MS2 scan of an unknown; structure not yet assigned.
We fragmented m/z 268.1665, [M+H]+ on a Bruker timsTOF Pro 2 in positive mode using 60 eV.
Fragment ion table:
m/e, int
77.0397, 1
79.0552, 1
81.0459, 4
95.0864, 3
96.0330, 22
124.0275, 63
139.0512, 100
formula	C13H21N3O3
smiles	C(NC(=O)c1cc(OC)n(C)n1)C1CCCCC1O
